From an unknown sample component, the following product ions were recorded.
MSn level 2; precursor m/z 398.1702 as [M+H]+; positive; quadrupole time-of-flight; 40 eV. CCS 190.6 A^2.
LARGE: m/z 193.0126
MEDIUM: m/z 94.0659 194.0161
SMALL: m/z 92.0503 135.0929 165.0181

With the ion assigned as [M+H]+, the free molecule has mass 398.1702 - 1.0073 = 397.1629.
The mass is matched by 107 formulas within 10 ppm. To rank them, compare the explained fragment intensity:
C16H24ClN7O3 0.0 ppm, 100%
C22H24FN3OS +1.3 ppm, 100%
C19H25F2N3O2S -1.6 ppm, 100%
C14H20FN9O4 +1.8 ppm, 100%
The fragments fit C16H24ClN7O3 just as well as C22H24FN3OS, but the true formula is C22H24FN3OS (+1.3 ppm, RDBE 12).
My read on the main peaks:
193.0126 C10H6FOS+, loss of C12H19N3
165.0181 C9H6FS+, loss of C13H19N3O
Observed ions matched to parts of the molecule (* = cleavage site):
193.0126 *C(=O)c1sc2cccc(F)c2c1C
165.0181 *c1sc2cccc(F)c2c1C
The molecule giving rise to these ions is Cc1c(C(=O)N2CCC(CN(C)Cc3cccnc3)C2)sc2cccc(F)c12 (C22H24FN3OS).
